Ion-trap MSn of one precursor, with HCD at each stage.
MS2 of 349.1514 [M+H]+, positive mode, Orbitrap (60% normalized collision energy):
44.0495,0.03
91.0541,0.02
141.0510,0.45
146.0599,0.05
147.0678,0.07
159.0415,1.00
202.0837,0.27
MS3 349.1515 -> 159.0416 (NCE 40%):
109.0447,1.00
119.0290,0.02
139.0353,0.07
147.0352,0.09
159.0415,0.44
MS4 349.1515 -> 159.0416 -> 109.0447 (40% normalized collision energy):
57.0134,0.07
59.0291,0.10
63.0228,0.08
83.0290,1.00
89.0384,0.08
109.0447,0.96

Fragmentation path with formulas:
C19H20F3N2O+ -(C11H14N2O)-> C8H6F3+ -(CF2)-> C7H6F+
- Chemical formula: C19H19F3N2O
- Canonical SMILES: O=c1cccc2n1CC1CC2CN(Cc2cccc(C(F)(F)F)c2)C1
